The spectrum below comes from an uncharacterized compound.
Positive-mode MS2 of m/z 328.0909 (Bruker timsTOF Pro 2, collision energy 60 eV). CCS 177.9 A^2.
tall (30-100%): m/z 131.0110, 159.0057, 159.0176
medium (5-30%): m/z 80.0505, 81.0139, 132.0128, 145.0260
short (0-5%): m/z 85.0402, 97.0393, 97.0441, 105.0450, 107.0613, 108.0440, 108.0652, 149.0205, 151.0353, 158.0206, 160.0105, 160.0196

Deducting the [M+H]+ adduct from the precursor gives 328.0909 - 1.0073 = 327.0836 Da.
Of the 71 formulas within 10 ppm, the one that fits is C14H12F3N3O3 (+1.7 ppm, RDBE 9).
Consistent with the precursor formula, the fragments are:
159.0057 C7H2F3O+, loss of C7H11N3O2
131.0110 C6H2F3+, loss of C8H11N3O3
97.0393 C4H5N2O+, loss of C10H8F3NO2
85.0402 C3H5N2O+, loss of C11H8F3NO2
Portions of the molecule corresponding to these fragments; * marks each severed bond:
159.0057 *C(=O)c1cc(F)c(F)c(F)c1
131.0110 *c1cc(F)c(F)c(F)c1
97.0393 *C(*)Oc1cn[nH]c1
85.0402 *Oc1cn[nH]c1
Our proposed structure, Fc1c(F)cc(C(=O)NC2COCC2Oc2cn[nH]c2)cc1F, matches the formula C14H12F3N3O3.
